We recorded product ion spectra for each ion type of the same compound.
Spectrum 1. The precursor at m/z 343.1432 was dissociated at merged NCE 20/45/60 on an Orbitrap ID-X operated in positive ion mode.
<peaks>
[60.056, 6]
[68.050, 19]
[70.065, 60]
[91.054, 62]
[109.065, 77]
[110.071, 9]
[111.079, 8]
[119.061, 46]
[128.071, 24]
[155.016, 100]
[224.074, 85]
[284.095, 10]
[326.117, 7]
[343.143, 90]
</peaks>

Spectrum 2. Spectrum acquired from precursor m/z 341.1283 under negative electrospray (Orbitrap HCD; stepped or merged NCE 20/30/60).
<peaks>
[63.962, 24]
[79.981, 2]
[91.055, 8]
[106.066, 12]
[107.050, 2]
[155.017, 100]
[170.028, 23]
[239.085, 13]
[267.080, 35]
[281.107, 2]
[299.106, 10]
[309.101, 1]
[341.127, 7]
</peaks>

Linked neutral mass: 342.1359 from 343.1432 as [M+H]+, 342.1356 from 341.1283 as [M-H]-
- Which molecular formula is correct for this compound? C14H22N4O4S
- What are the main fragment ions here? from the [M-H]- precursor, 170.028 C7H8NO2S-, 155.017 C7H7O2S-, 91.055 C7H7-, 63.962 O2S-
- Name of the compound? Tame
- Structure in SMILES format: COC(=O)C(CCCN=C(N)N)NS(=O)(=O)c1ccc(C)cc1
